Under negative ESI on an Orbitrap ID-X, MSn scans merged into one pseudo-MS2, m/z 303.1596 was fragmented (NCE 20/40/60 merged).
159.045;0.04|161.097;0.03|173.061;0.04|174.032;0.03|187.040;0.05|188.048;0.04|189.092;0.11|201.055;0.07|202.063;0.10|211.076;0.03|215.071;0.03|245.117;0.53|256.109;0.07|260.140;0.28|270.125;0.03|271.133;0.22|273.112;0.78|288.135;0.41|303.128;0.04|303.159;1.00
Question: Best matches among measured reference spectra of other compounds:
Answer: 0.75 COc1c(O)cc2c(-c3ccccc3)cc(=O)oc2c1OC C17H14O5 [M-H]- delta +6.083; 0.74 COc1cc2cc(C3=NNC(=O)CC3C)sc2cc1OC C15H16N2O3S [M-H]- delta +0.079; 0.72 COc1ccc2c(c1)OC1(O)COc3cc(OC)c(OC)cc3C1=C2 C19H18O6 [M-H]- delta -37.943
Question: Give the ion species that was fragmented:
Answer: [M-H]-
Question: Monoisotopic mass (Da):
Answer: 304.1675
Question: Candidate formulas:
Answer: C8H22F2N6O4 (-0.6 ppm), C18H24O4 (-1.9 ppm), C13H24F4O3 (+2.4 ppm); 11 CHNOPSFCl formulas within 5 ppm
Question: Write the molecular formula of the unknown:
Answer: C18H24O4
Question: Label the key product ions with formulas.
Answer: 288.135 C17H20O4-, 273.112 C16H17O4-, 271.133 C17H19O3-, 260.140 C16H20O3-, 245.117 C15H17O3-
Question: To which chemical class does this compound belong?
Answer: Lipids and lipid-like molecules > Prenol lipids > Diterpenoids
Question: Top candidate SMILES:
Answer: COc1cc2c(cc1O)C1(C)CCC(O)C(C)(C)C1CC2=O
Question: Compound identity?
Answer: 2,6-dihydroxy-7-methoxy-1,1,4a-trimethyl-3,4,10,10a-tetrahydro-2H-phenanthren-9-one
